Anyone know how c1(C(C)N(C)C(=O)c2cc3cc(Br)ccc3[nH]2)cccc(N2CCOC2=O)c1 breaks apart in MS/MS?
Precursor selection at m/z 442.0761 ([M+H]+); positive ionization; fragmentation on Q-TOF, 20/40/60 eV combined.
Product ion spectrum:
117.059/127 [C8H7N+]
118.066/142 [C8H8N+]
131.074/79 [C9H9N+]
146.097/121 [C10H12N+]
190.087/999 [C11H12NO2+]
195.976/100 [C8H7BrN+]
252.998/187 [C10H10BrN2O+]
